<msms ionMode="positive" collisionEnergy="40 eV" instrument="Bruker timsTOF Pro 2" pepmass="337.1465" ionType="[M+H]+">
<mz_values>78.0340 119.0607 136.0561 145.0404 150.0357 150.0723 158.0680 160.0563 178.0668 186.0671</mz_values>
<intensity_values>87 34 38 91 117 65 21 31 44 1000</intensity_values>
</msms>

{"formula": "C19H17FN4O", "smiles": "Cc1c(C(=O)N2CCCc3cccc(F)c32)cnn1-c1ccccn1", "name": "8-fluoro-1-[5-methyl-1-(pyridin-2-yl)-1H-pyrazole-4-carbonyl]-1,2,3,4-tetrahydroquinoline"}
